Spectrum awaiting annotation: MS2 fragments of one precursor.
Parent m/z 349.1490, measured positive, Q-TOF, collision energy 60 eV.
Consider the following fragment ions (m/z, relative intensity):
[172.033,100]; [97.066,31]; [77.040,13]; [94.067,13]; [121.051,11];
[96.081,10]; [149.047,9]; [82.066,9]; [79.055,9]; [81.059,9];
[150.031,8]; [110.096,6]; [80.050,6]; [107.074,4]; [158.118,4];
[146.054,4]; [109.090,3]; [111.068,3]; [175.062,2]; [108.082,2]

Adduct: [M+H]+
Precursor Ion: C14H20F3N4O3+
Formula: C14H19F3N4O3
Rdbe: 6
Smiles: Cn1cc(NC(=O)N2CCOC3(CCOCC3)C2)c(C(F)(F)F)n1
